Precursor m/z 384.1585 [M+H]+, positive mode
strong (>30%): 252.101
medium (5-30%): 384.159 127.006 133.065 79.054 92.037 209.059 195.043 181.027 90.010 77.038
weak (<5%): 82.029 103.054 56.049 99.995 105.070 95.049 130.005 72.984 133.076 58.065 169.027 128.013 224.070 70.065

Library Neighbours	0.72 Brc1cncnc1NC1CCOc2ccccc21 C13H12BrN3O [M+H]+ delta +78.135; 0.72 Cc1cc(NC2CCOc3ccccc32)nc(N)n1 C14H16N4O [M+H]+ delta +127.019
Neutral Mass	383.1513
Candidate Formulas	C20H22ClN5O (-0.2 ppm), C11H23F5N5O2P (+0.7 ppm), C15H27FNO7P (+0.8 ppm), C14H23F2N3O7 (+2.1 ppm); 48 CHNOPSFCl formulas within 5 ppm
Formula	C20H22ClN5O
Fragments	252.101 C11H15ClN5+; 209.059 C9H10ClN4+; 195.043 C8H8ClN4+; 181.027 C7H6ClN4+; 133.065 C9H9O+; 82.029 C4H4NO+; 79.054 C6H7+; 77.038 C6H5+
Groups	amide, benzene ring, pyridine, aryl chloride
Name	1-(4-{6-CHLORO-[1,2,4]TRIAZOLO[4,3-A]PYRIDIN-3-YL}-1,4-DIAZEPAN-1-YL)-3-PHENYLPROPAN-1-ONE
Smiles	O=C(CCc1ccccc1)N1CCCN(c2nnc3ccc(Cl)cn23)CC1
Instrument	Orbitrap ID-X, MSn scans merged into one pseudo-MS2
Collision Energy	stepped or merged NCE 20/30/40/45/60
